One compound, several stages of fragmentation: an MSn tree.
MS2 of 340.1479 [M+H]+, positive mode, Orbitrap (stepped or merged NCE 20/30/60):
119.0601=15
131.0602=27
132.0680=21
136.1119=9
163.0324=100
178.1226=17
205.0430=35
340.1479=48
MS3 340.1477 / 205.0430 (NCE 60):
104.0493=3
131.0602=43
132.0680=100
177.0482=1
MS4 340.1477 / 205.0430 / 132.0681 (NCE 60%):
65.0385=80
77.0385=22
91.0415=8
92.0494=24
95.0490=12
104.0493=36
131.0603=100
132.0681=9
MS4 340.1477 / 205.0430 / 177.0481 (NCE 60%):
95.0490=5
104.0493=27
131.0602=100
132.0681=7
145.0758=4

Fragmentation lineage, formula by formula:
C19H22N3OS+, minus C9H13N gives C10H9N2OS+, minus C2HOS gives C8H8N2+
C19H22N3OS+, minus C9H13N gives C10H9N2OS+, minus CO gives C9H9N2S+
{"formula": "C19H21N3OS", "smiles": "Cc1cc(C)c(NC(=O)CSCc2nc3ccccc3[nH]2)c(C)c1", "name": "2-[(1H-benzimidazol-2-ylmethyl)sulfanyl]-N-mesitylacetamide"}
